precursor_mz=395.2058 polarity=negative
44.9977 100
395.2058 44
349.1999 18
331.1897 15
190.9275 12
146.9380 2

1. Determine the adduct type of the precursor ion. [M+HCOO]-
2. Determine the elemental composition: C20H30O5
3. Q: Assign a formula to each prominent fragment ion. 349.1999 C20H29O5-; 331.1897 C20H27O4-
4. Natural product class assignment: Terpenoids / Diterpenoids / Kaurane and Phyllocladane diterpenoids
5. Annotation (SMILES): C1(O)CC2C(C)(C)CCC(O)C2(CO)C2CCC3C(=C)C(=O)C12C3O
6. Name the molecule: kamebakaurin
7. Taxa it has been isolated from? Isodon umbrosus, Isodon excisus and 6 more
8. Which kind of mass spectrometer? Orbitrap ID-X
9. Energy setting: NCE 20
